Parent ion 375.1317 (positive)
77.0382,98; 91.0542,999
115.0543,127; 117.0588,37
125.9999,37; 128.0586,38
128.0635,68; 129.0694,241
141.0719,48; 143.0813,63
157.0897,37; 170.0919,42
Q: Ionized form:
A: [M+Na]+
Q: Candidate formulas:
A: C20H20N2O4 (+0.5 ppm), C14H25ClF4O3 (-1.0 ppm), C12H24F4N2O3S (-5.4 ppm), C12H21FN4O7 (+8.7 ppm); 76 CHNOPSFCl formulas within 10 ppm
Q: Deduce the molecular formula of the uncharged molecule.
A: C20H20N2O4
Q: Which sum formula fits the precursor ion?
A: C20H20N2NaO4+
Q: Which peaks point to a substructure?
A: 77.0382 = phenyl
Q: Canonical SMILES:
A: O=C(c1cc(-c2ccco2)on1)N1CCCC(CO)(c2ccccc2)C1
Q: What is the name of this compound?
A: {1-[5-(furan-2-yl)-1,2-oxazole-3-carbonyl]-3-phenylpiperidin-3-yl}methanol
Q: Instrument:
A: Bruker timsTOF Pro 2
Q: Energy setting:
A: 60 eV
Q: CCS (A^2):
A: 193.0
